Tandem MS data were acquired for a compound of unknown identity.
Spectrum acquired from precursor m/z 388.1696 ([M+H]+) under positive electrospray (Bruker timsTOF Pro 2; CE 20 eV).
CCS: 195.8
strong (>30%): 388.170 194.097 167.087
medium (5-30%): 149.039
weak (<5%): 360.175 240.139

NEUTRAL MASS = 387.1617
PRECURSOR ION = C20H26N3O3S+
FRAGMENTS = 194.097 C14H12N+, 167.087 C13H11+
FORMULA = C20H25N3O3S
RDBE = 10
GROUPS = amide, sulfonamide, benzene ring, piperazine
SMILES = CN(C)S(=O)(=O)N1CCN(C(=O)Cc2ccc(-c3ccccc3)cc2)CC1
